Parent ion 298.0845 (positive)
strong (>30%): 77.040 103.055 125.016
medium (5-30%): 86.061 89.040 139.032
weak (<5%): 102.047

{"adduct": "[M+H]+", "formula": "C14H16ClNO4", "groups": "carboxylic acid; amide; benzene ring; morpholine; aryl chloride", "smiles": "O=C(O)C1CN(C(=O)CCc2ccccc2Cl)CCO1", "name": "4-[3-(2-chlorophenyl)propanoyl]morpholine-2-carboxylic acid", "instrument": "Bruker timsTOF Pro 2", "collision_energy": "60 eV", "ccs": "160.2"}
